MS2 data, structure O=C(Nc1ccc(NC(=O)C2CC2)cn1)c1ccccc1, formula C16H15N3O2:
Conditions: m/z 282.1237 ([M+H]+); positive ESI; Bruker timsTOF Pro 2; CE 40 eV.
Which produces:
++ (5–30 %): m/z 106.0656, 133.0767 [C8H9N2+], 264.1135 [C16H14N3O+]
+++ (> 30 %): m/z 77.0389 [C6H5+], 105.0340 [C7H5O+], 161.0718 [C9H9N2O+]
CCS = 169.3
